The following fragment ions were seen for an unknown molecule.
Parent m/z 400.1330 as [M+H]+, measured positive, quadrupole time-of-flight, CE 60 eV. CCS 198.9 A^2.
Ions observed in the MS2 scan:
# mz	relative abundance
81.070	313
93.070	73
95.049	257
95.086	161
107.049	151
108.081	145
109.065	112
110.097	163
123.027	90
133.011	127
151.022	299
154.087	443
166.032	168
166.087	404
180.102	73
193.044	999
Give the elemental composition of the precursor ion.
C20H22N3O4S+
Peak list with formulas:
193.044 C9H9N2OS+, 166.087 C9H12NO2+, 154.087 C8H12NO2+, 95.049 C6H7O+, 81.070 C6H9+
State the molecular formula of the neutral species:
C20H21N3O4S
Ring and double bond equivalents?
12
Structure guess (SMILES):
O=C(CCN1C(=O)C2CCCCC2C1=O)Nc1nc(-c2ccc(O)cc2)cs1
